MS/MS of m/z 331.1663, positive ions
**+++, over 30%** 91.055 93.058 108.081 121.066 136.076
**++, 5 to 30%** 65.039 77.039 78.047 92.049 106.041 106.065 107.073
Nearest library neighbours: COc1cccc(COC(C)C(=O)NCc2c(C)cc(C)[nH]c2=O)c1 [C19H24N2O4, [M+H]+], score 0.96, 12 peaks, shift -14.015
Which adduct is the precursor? [M+H]+
Possible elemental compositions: C18H22N2O4 (+3.2 ppm), C12H23N6O3P (+6.4 ppm), C8H24Cl2N10 (+8.4 ppm), C12H27ClN2O6 (+9.9 ppm); 48 CHNOPSFCl formulas within 10 ppm
What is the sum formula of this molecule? C18H22N2O4
Product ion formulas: 136.076 C8H10NO+; 108.081 C7H10N+; 91.055 C7H7+
Canonical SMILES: COc1cccc(COCC(=O)NCc2c(C)cc(C)[nH]c2=O)c1
Can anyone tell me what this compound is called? N-[(4,6-dimethyl-2-oxo-1,2-dihydropyridin-3-yl)methyl]-2-[(3-methoxyphenyl)methoxy]acetamide
MS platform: Bruker timsTOF Pro 2
Energy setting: 60 eV
CCS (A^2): 173.1
